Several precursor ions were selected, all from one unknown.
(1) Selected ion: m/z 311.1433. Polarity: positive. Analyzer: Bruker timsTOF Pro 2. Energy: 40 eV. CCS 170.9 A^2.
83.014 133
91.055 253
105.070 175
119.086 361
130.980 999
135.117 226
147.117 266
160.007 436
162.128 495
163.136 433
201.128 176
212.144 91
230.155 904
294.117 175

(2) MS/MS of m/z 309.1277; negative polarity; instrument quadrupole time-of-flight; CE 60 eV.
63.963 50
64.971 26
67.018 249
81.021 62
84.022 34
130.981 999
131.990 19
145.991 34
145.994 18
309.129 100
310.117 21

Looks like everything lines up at 310.1360 from 311.1433 as [M+H]+, 310.1350 from 309.1277 as [M-H]- neutral.
{"formula": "C15H22N2O3S", "fragments": "from the [M-H]- precursor, 145.991 C4H4NO3S-; 130.981 C4H3O3S-; 67.018 C4H3O-; 63.963 O2S-", "name": "N-[(2-aminoadamantan-2-yl)methyl]furan-2-sulfonamide", "smiles": "NC1(CNS(=O)(=O)c2ccco2)C2CC3CC(C2)CC1C3"}
